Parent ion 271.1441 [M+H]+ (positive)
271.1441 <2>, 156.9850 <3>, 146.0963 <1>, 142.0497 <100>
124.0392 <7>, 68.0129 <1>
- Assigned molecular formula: C16H18N2O2
- Formula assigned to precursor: C16H19N2O2+
- Instrument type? Orbitrap ID-X
- Which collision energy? 30% (normalized)
